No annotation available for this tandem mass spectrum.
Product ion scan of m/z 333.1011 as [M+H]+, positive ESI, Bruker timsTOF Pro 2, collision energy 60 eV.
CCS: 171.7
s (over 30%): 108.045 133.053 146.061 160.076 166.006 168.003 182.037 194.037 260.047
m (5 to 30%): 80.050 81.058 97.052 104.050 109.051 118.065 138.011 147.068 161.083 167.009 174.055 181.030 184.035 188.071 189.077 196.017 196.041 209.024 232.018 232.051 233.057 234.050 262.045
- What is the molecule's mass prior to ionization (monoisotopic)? 332.0928
- What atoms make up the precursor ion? C17H18ClN2O3+
- Which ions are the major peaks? 166.006 C8H5ClNO+; 146.061 C9H8NO+; 108.045 C6H6NO+
- What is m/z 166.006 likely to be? C8H5ClNO+
- Seeing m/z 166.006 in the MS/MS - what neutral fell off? C9H13NO2
- Chemical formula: C17H17ClN2O3
- Total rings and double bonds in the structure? 10
- Contained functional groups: amide, methoxy, benzene ring, pyridine, aryl chloride
- Top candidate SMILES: COc1ccc(Cl)c2c1N(C(=O)c1cccc(=O)n1C)CCC2
